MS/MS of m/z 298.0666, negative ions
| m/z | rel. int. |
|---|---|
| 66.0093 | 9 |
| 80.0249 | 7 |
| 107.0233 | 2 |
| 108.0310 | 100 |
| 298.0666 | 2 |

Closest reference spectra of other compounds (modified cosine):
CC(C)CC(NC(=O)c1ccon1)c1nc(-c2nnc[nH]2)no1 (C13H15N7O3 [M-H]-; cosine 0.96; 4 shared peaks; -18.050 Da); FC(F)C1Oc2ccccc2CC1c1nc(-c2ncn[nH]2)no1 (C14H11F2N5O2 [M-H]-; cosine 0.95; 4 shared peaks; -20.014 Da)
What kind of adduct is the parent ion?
[M-H]-
What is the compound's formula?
C10H8F3N7O
Formula, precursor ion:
C10H7F3N7O-
Annotation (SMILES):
FC(F)(F)Cn1ccc(Cc2nc(-c3ncn[nH]3)no2)n1
MS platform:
Orbitrap ID-X
Which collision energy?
stepped or merged NCE 15/20/60
